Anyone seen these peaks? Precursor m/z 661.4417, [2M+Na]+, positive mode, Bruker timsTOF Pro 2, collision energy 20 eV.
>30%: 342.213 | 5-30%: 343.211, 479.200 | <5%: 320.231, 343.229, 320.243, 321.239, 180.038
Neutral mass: 319.2260
What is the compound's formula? C18H29N3O2
